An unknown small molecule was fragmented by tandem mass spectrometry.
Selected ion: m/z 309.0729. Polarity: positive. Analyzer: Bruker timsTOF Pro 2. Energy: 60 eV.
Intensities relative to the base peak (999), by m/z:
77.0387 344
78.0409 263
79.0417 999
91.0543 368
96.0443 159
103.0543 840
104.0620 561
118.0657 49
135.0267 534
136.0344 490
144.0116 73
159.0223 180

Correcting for [M+H]+, the parent compound comes out at 309.0729 - 1.0073 = 308.0656 Da.
Formula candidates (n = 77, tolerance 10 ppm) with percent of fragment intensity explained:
C14H16N2O2S2 +1.0 ppm, 95%
C11H17FN2O3S2 -2.7 ppm, 95%
C9H11F3N6OS -3.5 ppm, 95%
C11H14F2N2O4S +4.5 ppm, 95%
Coverage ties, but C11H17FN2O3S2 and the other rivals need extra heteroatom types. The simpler C14H16N2O2S2 is right (+1.0 ppm; RDBE 8).
MS2 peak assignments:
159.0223 C5H7N2O2S+, loss of C9H10S
144.0116 C5H6NO2S+, loss of C9H11NS
136.0344 C8H8S+, loss of C6H9N2O2S
135.0267 C8H7S+, loss of C6H10N2O2S
104.0620 C8H8+, loss of C6H9N2O2S2
103.0543 C8H7+, loss of C6H10N2O2S2
91.0543 C7H7+, loss of C7H10N2O2S2; benzyl/tropylium
79.0417 C5H5N+, loss of C9H12NO2S2
77.0387 C6H5+, loss of C8H12N2O2S2; phenyl
Assign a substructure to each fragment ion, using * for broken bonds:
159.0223 *NS(=O)(=O)c1cccnc1
144.0116 *S(=O)(=O)c1cccnc1
136.0344 *SCC(*)c1ccccc1
135.0267 *SCC(*)c1ccccc1
Everything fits CSCC(NS(=O)(=O)c1cccnc1)c1ccccc1, a C14H16N2O2S2 molecule.
